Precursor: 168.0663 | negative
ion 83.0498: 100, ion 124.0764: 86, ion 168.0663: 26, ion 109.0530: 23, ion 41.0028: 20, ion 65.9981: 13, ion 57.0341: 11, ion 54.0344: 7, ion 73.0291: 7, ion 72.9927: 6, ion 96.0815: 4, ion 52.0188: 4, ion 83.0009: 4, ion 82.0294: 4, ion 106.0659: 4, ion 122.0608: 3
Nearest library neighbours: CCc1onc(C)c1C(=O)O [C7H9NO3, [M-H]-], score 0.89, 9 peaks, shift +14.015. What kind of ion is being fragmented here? [M-H]-. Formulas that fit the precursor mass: C6H13F2NS (-0.6 ppm), C8H11NO3 (-1.9 ppm). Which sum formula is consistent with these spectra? C8H11NO3. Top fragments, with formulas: 124.0764 C7H10NO-; 109.0530 C6H7NO-; 96.0815 C6H10N-; 83.0009 C3HNO2-; 82.0294 C4H4NO-; 65.9981 C3NO-; 54.0344 C3H4N-; 52.0188 C3H2N-. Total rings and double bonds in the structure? 4. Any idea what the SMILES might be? Cc1noc(C(C)C)c1C(=O)O. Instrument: Orbitrap ID-X. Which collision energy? NCE 20.
